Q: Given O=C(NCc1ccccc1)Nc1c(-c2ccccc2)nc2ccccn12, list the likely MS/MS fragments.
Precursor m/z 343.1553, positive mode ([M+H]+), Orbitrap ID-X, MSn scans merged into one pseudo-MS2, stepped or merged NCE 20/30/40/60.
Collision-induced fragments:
[51.0229, 25]
[78.0338, 113]
[91.0541, 30]
[96.0443, 516]
[132.0443, 24]
[181.0760, 186]
[183.0917, 148]
[194.0839, 32]
[208.0870, 67]
[209.0710, 39]
[210.1026, 67]
[236.0818, 1000]
[343.1552, 482]
